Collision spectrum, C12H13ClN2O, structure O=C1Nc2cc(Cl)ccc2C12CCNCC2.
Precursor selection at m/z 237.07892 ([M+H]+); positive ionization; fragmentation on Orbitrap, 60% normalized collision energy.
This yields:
strong (>30%): 56.04923 [C3H6N+] 190.04161 [C11H9ClN+]
medium (5-30%): 42.03367 [C2H4N+] 154.06482 [C11H8N+] 155.07259 [C11H9N+] 164.02589 [C9H7ClN+] 192.02104 [C10H7ClNO+] 237.07895 [C12H14ClN2O+]
